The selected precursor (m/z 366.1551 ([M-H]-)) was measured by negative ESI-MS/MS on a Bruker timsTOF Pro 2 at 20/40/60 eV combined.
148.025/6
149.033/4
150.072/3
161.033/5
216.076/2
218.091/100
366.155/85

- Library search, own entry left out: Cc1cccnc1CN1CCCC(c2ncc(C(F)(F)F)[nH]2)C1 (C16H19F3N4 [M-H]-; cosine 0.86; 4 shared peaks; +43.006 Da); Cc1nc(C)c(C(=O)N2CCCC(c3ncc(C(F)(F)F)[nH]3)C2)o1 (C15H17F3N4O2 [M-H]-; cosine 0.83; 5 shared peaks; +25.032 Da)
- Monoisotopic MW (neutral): 367.1620
- Formula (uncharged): C17H20F3N5O
- Which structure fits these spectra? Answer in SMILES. O=C(C1CCc2[nH]ncc2C1)N1CCCC(c2cc(C(F)(F)F)[nH]n2)C1
- Which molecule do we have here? 5-{3-[5-(trifluoromethyl)-1H-pyrazol-3-yl]piperidine-1-carbonyl}-4,5,6,7-tetrahydro-1H-indazole
